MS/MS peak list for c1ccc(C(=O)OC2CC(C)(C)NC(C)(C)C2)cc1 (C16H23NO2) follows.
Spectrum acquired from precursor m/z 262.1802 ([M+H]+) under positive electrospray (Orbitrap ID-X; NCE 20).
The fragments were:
HIGH	58.0650 140.1433 262.1803
MID	84.0806 123.1166
LOW	81.0696
